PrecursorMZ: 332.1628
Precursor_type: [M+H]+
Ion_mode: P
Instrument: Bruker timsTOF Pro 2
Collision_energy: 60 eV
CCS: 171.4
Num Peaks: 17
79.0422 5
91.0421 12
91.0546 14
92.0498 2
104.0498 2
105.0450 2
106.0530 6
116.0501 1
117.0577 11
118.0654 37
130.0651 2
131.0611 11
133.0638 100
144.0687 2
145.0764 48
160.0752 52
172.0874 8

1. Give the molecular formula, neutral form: C18H17N7
2. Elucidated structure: c1ccc(-n2cnnc2)cc1NCc1ccc(-n2cncn2)c(C)c1
3. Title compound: N-{[3-methyl-4-(1H-1,2,4-triazol-1-yl)phenyl]methyl}-3-(4H-1,2,4-triazol-4-yl)aniline
